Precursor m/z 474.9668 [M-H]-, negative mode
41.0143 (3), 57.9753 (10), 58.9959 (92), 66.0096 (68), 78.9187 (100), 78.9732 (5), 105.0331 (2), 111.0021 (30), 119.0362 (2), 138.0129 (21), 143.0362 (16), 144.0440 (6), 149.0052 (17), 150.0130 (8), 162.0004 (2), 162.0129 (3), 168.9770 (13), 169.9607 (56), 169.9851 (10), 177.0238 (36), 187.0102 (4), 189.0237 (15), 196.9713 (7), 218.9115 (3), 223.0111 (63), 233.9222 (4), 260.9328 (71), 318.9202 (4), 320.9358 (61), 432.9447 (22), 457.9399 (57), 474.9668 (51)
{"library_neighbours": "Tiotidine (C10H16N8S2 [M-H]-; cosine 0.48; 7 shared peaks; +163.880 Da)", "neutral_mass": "475.9758", "formula": "C14H17BrN6O2S3", "diagnostic_ions": "78.9187 = bromide", "rdbe": "9", "smiles": "NC(N)=Nc1nc(CSCCN=CNS(=O)(=O)c2ccc(Br)cc2)cs1", "name": "Ebrotidine", "instrument": "Orbitrap ID-X, MSn scans merged into one pseudo-MS2", "collision_energy": "stepped or merged NCE 20/30/40/60"}
